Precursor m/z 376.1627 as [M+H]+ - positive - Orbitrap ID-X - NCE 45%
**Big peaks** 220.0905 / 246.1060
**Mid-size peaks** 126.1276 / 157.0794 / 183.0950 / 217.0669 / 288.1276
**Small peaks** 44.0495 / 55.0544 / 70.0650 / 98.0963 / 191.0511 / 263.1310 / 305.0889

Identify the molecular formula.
C18H25N5S2
Assigned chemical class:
Piperazines
Structure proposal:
CC1(C)CN=C(N2CCN(c3ncnc4sc(CCC)cc34)CC2)S1
Name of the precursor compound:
MI 2
